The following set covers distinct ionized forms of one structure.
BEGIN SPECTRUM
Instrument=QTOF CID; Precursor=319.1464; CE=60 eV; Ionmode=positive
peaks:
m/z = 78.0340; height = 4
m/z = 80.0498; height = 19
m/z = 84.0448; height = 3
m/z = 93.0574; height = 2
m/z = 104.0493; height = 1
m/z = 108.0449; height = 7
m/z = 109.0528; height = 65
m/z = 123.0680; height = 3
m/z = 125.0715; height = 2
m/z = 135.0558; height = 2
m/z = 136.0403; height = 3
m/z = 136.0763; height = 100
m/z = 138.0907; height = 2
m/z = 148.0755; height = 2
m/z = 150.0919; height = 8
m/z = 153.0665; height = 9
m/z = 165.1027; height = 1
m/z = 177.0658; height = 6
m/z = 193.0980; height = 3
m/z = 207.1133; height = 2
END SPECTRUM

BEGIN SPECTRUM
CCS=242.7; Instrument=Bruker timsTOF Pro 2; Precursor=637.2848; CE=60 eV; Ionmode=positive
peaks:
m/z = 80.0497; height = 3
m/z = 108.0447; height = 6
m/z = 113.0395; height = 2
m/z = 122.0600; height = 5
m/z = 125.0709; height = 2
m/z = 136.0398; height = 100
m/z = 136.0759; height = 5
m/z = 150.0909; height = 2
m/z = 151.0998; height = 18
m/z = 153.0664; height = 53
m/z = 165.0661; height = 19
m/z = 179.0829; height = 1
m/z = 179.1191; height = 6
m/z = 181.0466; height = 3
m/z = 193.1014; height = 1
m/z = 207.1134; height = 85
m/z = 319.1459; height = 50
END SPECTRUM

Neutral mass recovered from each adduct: 318.1391 from 319.1464 as [M+H]+, 318.1388 from 637.2848 as [2M+H]+.
formula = C17H19FN2O3
fragments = from the [M+H]+ precursor, 177.0658 C9H9N2O2+, 109.0528 C6H7NO+, 108.0449 C6H6NO+, 80.0498 C5H6N+, 78.0340 C5H4N+
smiles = CCC(CNC(=O)c1ccn(C)c(=O)c1)Oc1ccccc1F
